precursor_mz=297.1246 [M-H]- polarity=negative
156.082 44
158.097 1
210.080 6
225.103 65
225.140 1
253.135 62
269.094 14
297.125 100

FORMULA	C17H18N2O3
RDBE	10
SMILES	Cc1ccc2nc(C)c(C(=O)NC3(C(=O)O)CCC3)cc2c1
INSTRUMENT	Bruker timsTOF Pro 2
COLLISION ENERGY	20 eV
CCS	180.6
